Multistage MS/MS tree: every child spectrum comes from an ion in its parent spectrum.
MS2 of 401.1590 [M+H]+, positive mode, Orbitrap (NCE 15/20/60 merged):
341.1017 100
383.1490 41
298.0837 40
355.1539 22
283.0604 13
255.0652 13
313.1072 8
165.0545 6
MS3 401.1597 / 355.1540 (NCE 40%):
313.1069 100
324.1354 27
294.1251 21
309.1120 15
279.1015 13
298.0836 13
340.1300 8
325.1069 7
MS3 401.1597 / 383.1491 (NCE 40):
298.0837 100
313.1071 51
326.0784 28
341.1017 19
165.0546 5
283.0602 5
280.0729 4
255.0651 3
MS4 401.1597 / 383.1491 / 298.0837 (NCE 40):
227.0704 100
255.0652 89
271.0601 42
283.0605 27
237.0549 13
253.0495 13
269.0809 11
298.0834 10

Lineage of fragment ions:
C22H25O7+, minus CH2O2 gives C21H23O5+
C22H25O7+, minus H2O gives C22H23O6+, minus C5H9O gives C17H14O5+
{"formula": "C22H24O7", "np_class": "Shikimates and Phenylpropanoids / Lignans / Dibenzocyclooctadienes lignans", "smiles": "COC1=C(OC)C(=O)C23C(=C1)CC(C)C2(C)C(O)c1cc2c(c(OC)c13)OCO2", "name": "Heteroclitin G"}
